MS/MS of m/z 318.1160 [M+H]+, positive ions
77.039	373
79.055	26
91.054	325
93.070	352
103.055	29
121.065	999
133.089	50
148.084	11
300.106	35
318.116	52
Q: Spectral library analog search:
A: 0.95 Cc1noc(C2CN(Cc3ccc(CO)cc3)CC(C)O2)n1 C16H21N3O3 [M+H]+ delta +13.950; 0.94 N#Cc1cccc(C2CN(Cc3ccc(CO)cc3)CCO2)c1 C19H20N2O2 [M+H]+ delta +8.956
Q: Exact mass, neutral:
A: 317.1086
Q: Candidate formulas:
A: C17H19NO3S (+0.5 ppm), C12H20ClN5OS (+3.2 ppm), C11H20N5O2PS (+3.8 ppm); 48 CHNOPSFCl formulas within 10 ppm
Q: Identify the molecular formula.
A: C17H19NO3S
Q: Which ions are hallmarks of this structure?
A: 91.054 = benzyl/tropylium; 77.039 = phenyl
Q: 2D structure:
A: C(O)c1ccc(CN(C)C2CS(=O)(=O)c3ccccc32)cc1
Q: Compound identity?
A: 3-({[4-(hydroxymethyl)phenyl]methyl}(methyl)amino)-2,3-dihydro-1lambda6-benzothiophene-1,1-dione
Q: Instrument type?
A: Bruker timsTOF Pro 2
Q: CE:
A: 20/40/60 eV combined
Q: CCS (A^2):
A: 173.1
